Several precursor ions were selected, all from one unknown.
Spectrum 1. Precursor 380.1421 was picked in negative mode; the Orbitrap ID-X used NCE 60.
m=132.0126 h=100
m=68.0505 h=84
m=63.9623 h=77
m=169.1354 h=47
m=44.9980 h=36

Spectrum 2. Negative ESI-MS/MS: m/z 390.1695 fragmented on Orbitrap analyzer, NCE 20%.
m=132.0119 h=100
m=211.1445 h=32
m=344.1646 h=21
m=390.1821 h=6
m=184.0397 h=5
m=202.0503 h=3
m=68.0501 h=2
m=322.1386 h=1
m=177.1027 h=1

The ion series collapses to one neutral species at 345.1727 from 380.1421 as [M+Cl]-, 345.1713 from 390.1695 as [M+HCOO]-.
What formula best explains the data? C15H27N3O4S. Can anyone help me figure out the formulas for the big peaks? from the [M+Cl]- precursor, 169.1354 C9H17N2O-, 132.0126 C4H6NO2S-, 68.0505 C4H6N-, 63.9623 O2S-. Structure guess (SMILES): CC(C)N1C(=O)CN(C(=O)CC2(C)CCS(=O)(=O)N2)CC1(C)C.
